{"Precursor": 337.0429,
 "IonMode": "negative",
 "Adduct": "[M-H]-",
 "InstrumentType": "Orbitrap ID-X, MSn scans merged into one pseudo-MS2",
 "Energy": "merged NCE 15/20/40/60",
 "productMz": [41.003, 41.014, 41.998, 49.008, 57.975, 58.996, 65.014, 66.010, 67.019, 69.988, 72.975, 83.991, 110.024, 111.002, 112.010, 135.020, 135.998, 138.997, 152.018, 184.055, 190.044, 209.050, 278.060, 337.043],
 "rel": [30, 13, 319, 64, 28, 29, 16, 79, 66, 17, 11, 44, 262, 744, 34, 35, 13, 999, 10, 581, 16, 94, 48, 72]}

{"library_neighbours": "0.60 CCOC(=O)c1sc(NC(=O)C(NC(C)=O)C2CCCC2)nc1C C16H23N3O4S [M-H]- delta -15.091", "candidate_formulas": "C12H16ClFN2O4S (-0.5 ppm), C15H12ClF5O (+1.5 ppm), C13H14N4O3S2 (-1.6 ppm), C13H9ClF2N6O (+2.2 ppm), C14H17Cl2FO4 (+4.1 ppm); 63 CHNOPSFCl formulas within 5 ppm", "formula": "C13H14N4O3S2", "fragments": "184.055 C7H10N3OS-, 138.997 C5H3N2OS-, 112.010 C4H4N2S-, 111.002 C4H3N2S-, 110.024 C5H4NO2-, 67.019 C4H3O-, 49.008 C4H-, 41.998 CNO-", "rdbe": "9", "groups": "amide; furan; thiazole", "smiles": "Cc1nc(NC(=S)NC(=O)c2ccco2)sc1C(=O)N(C)C", "name": "2-{[(2-furoylamino)carbothioyl]amino}-N,N,4-trimethyl-1,3-thiazole-5-carboxamide"}
